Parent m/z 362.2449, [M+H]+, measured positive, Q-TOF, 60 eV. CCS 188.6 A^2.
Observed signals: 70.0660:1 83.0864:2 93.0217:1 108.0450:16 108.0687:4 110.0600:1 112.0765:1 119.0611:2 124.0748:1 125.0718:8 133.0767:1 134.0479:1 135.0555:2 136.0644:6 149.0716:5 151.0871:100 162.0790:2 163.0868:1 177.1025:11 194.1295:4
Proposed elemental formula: C20H31N3O3. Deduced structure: CCC(OC1CCCCC1)C(=O)N1CCN(c2cc(OC)ccn2)CC1.
